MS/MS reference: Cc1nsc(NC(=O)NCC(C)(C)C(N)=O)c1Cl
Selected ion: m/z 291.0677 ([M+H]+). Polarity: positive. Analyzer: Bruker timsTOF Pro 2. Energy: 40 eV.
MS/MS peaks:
72.082 [0.059] <C4H10N+>
89.975 [0.052]
98.061 [0.052] <C5H8NO+>
100.077 [0.214] <C5H10NO+>
133.947 [0.042]
148.994 [0.157] <C4H6ClN2S+>
174.973 [1.000] <C5H4ClN2OS+>
Ion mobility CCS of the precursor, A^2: 163.0
